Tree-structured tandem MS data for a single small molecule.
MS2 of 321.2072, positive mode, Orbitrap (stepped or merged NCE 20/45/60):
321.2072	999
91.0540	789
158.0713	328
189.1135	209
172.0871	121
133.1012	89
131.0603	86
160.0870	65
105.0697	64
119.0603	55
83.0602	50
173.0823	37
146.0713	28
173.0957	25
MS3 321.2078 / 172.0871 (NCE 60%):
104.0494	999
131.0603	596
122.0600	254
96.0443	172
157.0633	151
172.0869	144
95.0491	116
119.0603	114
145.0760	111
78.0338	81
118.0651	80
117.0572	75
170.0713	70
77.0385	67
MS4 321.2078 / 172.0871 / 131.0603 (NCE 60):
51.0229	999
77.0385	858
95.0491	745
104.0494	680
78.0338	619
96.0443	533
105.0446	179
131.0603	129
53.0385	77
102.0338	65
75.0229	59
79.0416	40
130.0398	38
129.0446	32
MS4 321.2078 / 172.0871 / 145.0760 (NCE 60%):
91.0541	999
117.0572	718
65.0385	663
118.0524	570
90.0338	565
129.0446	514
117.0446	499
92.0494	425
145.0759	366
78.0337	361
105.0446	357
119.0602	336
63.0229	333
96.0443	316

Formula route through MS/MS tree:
C20H25N4+, minus C10H15N gives C10H10N3+, minus C2H3N gives C8H7N2+
C20H25N4+, minus C10H15N gives C10H10N3+, minus CHN gives C9H9N2+
{"adduct": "[M+H]+", "formula": "C20H24N4", "smiles": "n1cccc(CNC(c2ccccc2)C(C)C)c1-n1ccnc1C"}
